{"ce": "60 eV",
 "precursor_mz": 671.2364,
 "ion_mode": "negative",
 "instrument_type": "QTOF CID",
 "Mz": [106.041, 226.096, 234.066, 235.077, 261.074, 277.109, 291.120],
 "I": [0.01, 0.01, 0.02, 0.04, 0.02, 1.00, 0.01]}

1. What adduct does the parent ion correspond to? [2M-H]-
2. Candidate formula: C18H16N4O3
3. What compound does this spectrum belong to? 2-(4-{2-[4-(1-methyl-1H-pyrazol-4-yl)pyrimidin-2-yl]ethenyl}phenoxy)acetic acid
4. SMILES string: Cn1cc(-c2ccnc(C=Cc3ccc(OCC(=O)O)cc3)n2)cn1
